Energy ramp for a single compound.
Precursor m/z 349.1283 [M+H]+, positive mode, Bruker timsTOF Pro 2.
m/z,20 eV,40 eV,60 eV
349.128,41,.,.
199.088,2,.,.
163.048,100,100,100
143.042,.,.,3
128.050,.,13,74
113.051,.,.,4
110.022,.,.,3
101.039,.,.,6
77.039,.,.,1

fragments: 163.048 C6H6F3N2+
formula: C17H15F3N4O
smiles: CN(Cc1nccn1CC(F)(F)F)C(=O)c1ccc2ccccc2n1
